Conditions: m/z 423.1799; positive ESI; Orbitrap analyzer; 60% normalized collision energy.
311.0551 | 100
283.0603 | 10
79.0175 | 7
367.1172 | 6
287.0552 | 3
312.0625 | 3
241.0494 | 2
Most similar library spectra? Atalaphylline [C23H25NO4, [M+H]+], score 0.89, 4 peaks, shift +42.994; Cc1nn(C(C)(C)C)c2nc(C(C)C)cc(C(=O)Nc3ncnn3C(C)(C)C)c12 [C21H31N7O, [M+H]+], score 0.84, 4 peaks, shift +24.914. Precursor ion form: [M+H]+. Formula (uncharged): C25H26O6. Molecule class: Phenylpropanoids and polyketides > Flavonoids. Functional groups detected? phenol, benzene ring, prenyl. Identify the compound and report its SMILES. CC(C)=CCc1cc(-c2cc(=O)c3c(O)cc(O)c(CC=C(C)C)c3o2)cc(O)c1O. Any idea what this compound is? Epimedokoreanin B.
